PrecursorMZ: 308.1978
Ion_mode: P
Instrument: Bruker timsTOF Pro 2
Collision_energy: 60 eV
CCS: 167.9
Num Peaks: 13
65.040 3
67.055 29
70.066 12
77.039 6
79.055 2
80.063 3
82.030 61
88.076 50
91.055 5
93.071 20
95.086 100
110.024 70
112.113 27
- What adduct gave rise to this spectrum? [M+H]+
- Deduce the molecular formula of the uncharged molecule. C16H25N3O3
- Functional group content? amide, tertiary amine, morpholine
- Give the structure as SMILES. CC(NC(=O)Cc1ccon1)C1(N2CCOCC2)CCCC1
